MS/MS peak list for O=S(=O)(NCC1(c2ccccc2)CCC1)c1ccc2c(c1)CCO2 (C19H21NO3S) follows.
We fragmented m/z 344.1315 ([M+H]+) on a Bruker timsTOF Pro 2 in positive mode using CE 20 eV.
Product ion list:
strong (>30%): 145.102 91.055
medium (5-30%): 183.012 200.038
